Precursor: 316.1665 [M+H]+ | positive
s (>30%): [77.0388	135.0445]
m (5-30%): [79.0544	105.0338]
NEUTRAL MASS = 315.1583
FORMULA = C17H21N3O3
DIAGNOSTIC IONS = 135.0445 = methylenedioxybenzyl or methoxybenzoyl, 77.0388 = phenyl
GROUPS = amide, benzene ring, pyrazole
SMILES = O1COc2cc(CN(CC)C(=O)Cn3nc(C)cc3C)ccc21
INSTRUMENT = Bruker timsTOF Pro 2
COLLISION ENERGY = 60 eV
CCS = 173.8
